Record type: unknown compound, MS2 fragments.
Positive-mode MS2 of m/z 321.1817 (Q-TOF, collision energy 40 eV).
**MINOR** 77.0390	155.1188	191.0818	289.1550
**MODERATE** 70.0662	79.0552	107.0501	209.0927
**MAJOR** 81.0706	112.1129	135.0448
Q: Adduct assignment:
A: [M+H]+
Q: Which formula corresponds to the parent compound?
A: C17H24N2O4
Q: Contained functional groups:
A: carboxylic acid, methoxy, urea, benzene ring
Q: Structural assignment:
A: COC1CCC(N(C)C(=O)NCc2ccc(C(=O)O)cc2)CC1
